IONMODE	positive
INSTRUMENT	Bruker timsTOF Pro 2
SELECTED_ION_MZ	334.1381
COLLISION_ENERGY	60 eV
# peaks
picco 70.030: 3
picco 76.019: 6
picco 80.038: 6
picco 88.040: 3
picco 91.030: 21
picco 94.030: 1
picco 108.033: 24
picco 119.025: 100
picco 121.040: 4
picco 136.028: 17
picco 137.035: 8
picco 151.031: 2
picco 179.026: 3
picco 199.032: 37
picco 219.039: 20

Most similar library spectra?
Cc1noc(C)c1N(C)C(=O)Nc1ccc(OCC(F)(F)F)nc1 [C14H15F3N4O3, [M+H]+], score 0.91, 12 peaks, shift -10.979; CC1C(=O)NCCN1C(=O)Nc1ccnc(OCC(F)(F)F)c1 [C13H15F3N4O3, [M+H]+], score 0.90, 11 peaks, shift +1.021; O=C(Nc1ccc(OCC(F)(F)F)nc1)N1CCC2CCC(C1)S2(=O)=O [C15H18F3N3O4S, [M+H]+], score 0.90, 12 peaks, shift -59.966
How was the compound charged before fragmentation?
[M+H]+
What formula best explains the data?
C14H18F3N3O3
Parent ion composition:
C14H19F3N3O3+
Major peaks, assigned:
219.039 C8H6F3N2O2+; 179.026 C8H4FN2O2+; 137.035 C6H5N2O2+; 121.040 C6H5N2O+; 88.040 C3H6NO2+
Resolved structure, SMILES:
c1(NC(=O)N2CCOCC2CC)ccnc(OCC(F)(F)F)c1
